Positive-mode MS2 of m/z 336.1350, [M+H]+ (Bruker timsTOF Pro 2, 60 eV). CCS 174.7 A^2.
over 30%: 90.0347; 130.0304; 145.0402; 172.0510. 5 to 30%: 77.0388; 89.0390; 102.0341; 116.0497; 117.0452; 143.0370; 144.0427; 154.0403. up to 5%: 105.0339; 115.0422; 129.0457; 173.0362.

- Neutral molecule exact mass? 335.1270
- What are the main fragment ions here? 172.0510 C9H6N3O+; 145.0402 C8H5N2O+; 143.0370 C9H5NO+; 130.0304 C8H4NO+; 117.0452 C7H5N2+; 116.0497 C8H6N+; 102.0341 C7H4N+; 90.0347 C6H4N+
- Formula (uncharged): C19H17N3O3
- Calculate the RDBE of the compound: 13
- Which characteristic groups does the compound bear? amide; benzene ring
- 2D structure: O1CC(C)N(C(=O)c2n[nH]c(=O)c3ccccc23)Cc2ccccc21
